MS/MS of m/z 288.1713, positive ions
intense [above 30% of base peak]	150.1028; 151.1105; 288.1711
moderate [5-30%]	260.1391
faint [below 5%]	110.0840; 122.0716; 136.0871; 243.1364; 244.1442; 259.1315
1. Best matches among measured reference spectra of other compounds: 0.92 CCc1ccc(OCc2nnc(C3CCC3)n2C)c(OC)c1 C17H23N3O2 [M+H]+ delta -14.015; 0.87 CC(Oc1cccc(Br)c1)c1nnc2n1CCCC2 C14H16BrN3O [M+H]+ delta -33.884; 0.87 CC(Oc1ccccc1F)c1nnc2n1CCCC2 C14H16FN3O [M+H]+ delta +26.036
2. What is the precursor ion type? [M+H]+
3. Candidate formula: C16H21N3O2
4. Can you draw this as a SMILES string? CCOc1ccccc1OCc1nnc(C2CCC2)n1C
5. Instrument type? Bruker timsTOF Pro 2
6. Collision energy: 20 eV
7. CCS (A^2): 169.2
